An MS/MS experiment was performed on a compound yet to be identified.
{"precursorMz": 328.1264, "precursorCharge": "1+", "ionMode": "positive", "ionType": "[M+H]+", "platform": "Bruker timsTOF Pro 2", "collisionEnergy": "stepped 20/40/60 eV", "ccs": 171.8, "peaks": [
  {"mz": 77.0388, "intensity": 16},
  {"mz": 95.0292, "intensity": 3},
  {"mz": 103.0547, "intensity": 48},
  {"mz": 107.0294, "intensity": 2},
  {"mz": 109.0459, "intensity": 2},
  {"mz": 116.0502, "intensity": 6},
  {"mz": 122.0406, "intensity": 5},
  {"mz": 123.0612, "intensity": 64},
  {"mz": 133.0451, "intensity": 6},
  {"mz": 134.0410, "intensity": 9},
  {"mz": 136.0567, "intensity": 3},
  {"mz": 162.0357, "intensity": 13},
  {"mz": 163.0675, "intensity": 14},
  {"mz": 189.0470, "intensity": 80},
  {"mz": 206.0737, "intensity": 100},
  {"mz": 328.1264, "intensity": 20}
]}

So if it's [M+H]+, the molecule itself is 328.1264 - 1.0073 = 327.1191 Da.
51 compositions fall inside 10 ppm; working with C18H15F2N3O (+2.5 ppm; RDBE 12).
Consistent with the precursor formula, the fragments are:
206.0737 C10H9FN3O+, loss of C8H7F
189.0470 C10H6FN2O+, loss of C8H10FN
122.0406 C7H5FN+, loss of C11H11FN2O
103.0547 C8H7+, loss of C10H9F2N3O
77.0388 C6H5+, loss of C12H11F2N3O; phenyl
ID: CC(NC(=O)c1c[nH]nc1-c1ccccc1F)c1cccc(F)c1  FORMULA: C18H15F2N3O
FYI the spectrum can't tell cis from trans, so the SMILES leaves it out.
